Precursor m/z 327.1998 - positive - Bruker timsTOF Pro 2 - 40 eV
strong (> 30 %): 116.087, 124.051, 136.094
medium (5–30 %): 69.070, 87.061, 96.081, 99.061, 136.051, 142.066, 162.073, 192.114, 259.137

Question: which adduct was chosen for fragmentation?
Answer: [M+H]+
Question: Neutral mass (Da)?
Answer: 326.1918
Question: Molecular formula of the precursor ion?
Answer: C16H25F2N4O+
Question: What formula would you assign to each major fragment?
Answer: 136.094 C6H12F2N+; 124.051 C5H6N3O+; 116.087 C6H11FN+
Question: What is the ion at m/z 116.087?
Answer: C6H11FN+
Question: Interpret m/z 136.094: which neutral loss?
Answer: C10H13N3O
Question: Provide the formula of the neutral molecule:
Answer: C16H24F2N4O
Question: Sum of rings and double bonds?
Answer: 6
Question: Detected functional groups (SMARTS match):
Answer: urea; pyrazole
Question: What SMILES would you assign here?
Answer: Cc1cc(NC(=O)N2CCCC(F)(F)CC2)nn1C(C)C1CC1
